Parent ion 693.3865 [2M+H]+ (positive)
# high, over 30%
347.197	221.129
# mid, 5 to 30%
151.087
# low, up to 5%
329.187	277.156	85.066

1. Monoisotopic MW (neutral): 346.1893
2. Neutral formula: C19H26N2O4
3. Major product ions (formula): 347.197 C19H27N2O4+, 277.156 C15H21N2O3+, 221.129 C12H17N2O2+, 151.087 C8H11N2O+
4. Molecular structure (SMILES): CN1C(=O)C(C)(C)COc2ccc(NC(=O)CC3CCCCO3)cc21
5. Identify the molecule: 2-(oxan-2-yl)-N-(3,3,5-trimethyl-4-oxo-2,3,4,5-tetrahydro-1,5-benzoxazepin-7-yl)acetamide
6. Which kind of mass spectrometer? Bruker timsTOF Pro 2
7. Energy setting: 40 eV
8. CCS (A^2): 264.1
